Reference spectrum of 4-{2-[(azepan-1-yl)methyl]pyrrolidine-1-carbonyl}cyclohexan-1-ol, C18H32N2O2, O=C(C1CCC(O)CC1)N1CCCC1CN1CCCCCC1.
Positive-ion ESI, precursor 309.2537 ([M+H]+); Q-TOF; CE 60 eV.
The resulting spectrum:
high (over 30%) at m/z 79.055 [C6H7+] / 81.071 [C6H9+] / 84.082 [C5H10N+] / 192.139 [C12H18NO+] / 210.149 [C12H20NO2+].
mid (5 to 30%) at m/z 77.040 [C6H5+] / 109.066 [C7H9O+] / 122.099 / 123.103 [C8H13N+] / 140.107 [C8H14NO+] / 151.100 [C9H13NO+] / 164.107 [C10H14NO+].
